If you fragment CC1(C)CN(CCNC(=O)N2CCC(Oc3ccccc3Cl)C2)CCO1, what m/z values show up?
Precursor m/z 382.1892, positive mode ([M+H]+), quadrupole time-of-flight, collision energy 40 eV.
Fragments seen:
#Product m/z | intensity
70.0653 | 2
99.0560 | 31
113.0715 | 3
139.0871 | 13
140.0952 | 31
185.1292 | 100
198.0685 | 4
267.0898 | 91
CCS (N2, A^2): 186.5
